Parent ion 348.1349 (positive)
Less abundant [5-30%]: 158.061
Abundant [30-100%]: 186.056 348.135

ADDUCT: [M+H]+
NEUTRAL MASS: 347.1270
CANDIDATE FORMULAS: C12H19ClFN7O2 (+1.0 ppm), C20H17N3O3 (+1.8 ppm), C11H25NO9S (+7.6 ppm), C13H22N3O6P (+8.6 ppm); 74 CHNOPSFCl formulas within 10 ppm
FORMULA: C20H17N3O3
PRECURSOR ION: C20H18N3O3+
FRAGMENTS: 158.061 C10H8NO+
SMILES: COCc1ccc(-c2noc(-c3cc4ccccc4c(=O)n3C)n2)cc1
INSTRUMENT: Bruker timsTOF Pro 2
COLLISION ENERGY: 20 eV
CCS: 189.4
